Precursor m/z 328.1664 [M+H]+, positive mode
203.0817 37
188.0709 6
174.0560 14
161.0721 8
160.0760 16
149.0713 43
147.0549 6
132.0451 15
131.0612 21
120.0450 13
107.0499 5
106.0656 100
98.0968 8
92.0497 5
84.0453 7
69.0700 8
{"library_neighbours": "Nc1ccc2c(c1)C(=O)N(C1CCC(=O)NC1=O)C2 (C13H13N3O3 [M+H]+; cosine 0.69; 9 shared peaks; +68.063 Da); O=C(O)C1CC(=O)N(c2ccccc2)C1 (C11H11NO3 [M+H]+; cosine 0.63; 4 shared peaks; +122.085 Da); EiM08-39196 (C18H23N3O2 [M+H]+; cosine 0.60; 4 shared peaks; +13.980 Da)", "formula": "C18H21N3O3", "fragments": "203.0817 C11H11N2O2+; 149.0713 C8H9N2O+; 106.0656 C7H8N+", "groups": "amide; lactam; benzene ring", "smiles": "O=C(Nc1ccc2c(c1)C(=O)NC2)C1CC(=O)N(C2CCCC2)C1", "instrument": "Bruker timsTOF Pro 2", "collision_energy": "60 eV", "ccs": "179.3"}
